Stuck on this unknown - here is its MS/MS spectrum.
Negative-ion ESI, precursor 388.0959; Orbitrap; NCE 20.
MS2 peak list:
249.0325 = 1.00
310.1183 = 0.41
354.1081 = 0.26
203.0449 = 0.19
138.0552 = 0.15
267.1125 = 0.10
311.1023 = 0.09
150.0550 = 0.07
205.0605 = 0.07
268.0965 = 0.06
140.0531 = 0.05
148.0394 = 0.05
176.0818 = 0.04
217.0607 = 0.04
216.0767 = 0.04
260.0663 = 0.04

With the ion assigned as [M-H]-, the free molecule has mass 388.0959 + 1.0073 = 389.1032.
Only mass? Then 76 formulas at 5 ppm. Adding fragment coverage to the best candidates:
C12H20N7O4PS -0.9 ppm, 100%
C13H20ClN7O3S -1.3 ppm, 100%
C14H23F3NO4PS -1.5 ppm, 100%
C18H19N3O5S -3.5 ppm, 100%
Tied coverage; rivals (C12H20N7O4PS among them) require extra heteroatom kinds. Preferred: C18H19N3O5S, -3.5 ppm, RDBE 11.
My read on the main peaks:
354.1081 C18H16N3O5-, loss of hydrogen sulfide (H2S)
311.1023 C17H15N2O4-, loss of CH3NOS
310.1183 C17H16N3O3-, loss of CH2O2S
249.0325 C11H9N2O3S-, loss of C7H9NO2
203.0449 C10H7N2O3-, loss of C8H11NO2S
150.0550 C8H8NO2-, loss of C10H10N2O3S
138.0552 C7H8NO2-, loss of C11H10N2O3S
Interpreted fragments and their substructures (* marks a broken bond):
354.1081 *CC(C=CC)=C(C(=O)O)N1C(=O)C(NC(=O)C(N)c2ccc(O)cc2)C1*
249.0325 *C(=O)NC1C(=O)N2C(C(*)=O)=C(C=CC)CSC12
203.0449 *C(=O)C(*)NC(=O)C(N)c1ccc(O)cc1
150.0550 *C(=O)C(N)c1ccc(O)cc1
Assigned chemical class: Lactams / Beta lactams
Final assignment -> Cefprozil, C18H19N3O5S, CC=CC1=C(C(=O)O)N2C(=O)C(NC(=O)C(N)c3ccc(O)cc3)C2SC1
